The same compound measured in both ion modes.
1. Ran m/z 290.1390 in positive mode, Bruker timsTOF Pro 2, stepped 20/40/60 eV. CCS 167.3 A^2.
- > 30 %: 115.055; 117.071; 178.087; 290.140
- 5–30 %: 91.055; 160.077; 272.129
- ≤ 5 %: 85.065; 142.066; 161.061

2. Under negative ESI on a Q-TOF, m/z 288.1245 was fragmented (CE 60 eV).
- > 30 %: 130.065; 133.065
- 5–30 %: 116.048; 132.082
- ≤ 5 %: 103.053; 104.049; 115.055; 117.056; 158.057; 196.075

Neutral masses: 289.1317 from 290.1390 as [M+H]+, 289.1318 from 288.1245 as [M-H]-.
Chemical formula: C16H19NO4
Top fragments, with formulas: from the [M-H]- precursor, 133.065 C9H9O-; 132.082 C9H10N-; 130.065 C9H8N-; 116.048 C8H6N-; 104.049 C7H6N-
Which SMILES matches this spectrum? O=C(O)c1cccc2c1CCN(C(=O)C1CCOCC1)C2
